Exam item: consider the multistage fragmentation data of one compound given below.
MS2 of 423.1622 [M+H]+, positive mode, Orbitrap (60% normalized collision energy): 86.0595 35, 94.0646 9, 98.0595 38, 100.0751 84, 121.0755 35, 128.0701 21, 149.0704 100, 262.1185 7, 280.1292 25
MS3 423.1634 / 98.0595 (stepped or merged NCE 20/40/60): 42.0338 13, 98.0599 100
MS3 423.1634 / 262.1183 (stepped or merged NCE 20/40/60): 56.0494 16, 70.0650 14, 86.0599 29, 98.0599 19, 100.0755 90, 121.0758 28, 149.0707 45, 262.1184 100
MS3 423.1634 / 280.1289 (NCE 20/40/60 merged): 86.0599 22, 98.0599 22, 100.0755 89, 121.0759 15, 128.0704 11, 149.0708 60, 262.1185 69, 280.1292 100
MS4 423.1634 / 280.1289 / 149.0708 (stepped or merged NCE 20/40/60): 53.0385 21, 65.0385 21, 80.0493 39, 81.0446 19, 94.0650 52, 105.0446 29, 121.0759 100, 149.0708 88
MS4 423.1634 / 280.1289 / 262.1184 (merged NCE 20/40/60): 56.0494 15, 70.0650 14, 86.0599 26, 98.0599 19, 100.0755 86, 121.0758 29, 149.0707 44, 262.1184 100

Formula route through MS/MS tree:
C20H22F3N4O3+, minus C15H14F3N3O2 gives C5H8NO+
C20H22F3N4O3+, minus C7H6F3N gives C13H16N3O3+
Q: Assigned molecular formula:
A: C20H21F3N4O3
Q: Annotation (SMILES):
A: O=C(Cn1nc(C(=O)N2CCOCC2)cc1C1CC1)Nc1cccc(C(F)(F)F)c1
